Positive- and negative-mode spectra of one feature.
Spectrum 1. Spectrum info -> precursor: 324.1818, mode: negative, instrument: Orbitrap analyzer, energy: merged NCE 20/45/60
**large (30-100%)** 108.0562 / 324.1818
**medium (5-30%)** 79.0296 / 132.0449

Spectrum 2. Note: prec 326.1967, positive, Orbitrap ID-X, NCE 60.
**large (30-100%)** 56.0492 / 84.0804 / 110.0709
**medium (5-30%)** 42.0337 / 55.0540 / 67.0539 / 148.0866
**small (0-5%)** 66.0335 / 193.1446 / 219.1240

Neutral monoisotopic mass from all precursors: 325.1891 from 324.1818 as [M-H]-; 325.1894 from 326.1967 as [M+H]+.
Q: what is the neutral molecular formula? C18H23N5O. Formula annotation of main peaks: from the [M+H]+ precursor, 110.0709 C5H8N3+; 84.0804 C5H10N+; 67.0539 C5H7+; 56.0492 C3H6N+; 55.0540 C4H7+. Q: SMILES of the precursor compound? Cc1ccccc1NC(=O)N1CCC(N(C)c2ccncn2)CC1.
